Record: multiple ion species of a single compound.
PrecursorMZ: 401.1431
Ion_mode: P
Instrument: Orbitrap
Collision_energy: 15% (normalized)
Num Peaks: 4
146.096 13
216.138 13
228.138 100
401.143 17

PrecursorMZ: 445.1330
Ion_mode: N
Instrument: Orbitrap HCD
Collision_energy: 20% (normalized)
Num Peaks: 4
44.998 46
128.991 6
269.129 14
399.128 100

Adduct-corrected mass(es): 400.1358 from 401.1431 as [M+H]+, 400.1348 from 445.1330 as [M+HCOO]-.
FORMULA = C22H22ClFN2O2
FRAGMENTS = from the [M+H]+ precursor, 228.138 C15H18NO+, 216.138 C14H18NO+, 146.096 C10H12N+
SMILES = O=C(NCc1ccc2c(c1)CCCN2C(=O)C1CCC1)c1cc(F)ccc1Cl
NAME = 2-CHLORO-N-[(1-CYCLOBUTANECARBONYL-1,2,3,4-TETRAHYDROQUINOLIN-6-YL)METHYL]-5-FLUOROBENZAMIDE
